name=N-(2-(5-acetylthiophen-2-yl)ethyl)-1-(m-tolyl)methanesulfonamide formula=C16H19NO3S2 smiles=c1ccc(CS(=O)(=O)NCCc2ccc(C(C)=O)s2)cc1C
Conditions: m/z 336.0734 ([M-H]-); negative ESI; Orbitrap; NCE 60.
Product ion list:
(139.0214,100)[C7H7OS-]  (123.9981,29)[C6H4OS-]  (111.0266,4)[C6H7S-]  (106.0418,3)  (97.0111,14)[C5H5S-]  (96.0032,10)[C5H4S-]
